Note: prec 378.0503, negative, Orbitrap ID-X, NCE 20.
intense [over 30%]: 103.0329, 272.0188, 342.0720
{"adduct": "[M+Cl]-", "formula": "C14H15F2N3O3S", "smiles": "CN=C1SC(CC(=O)Nc2ccc(OC(F)F)cc2)C(=O)N1C"}
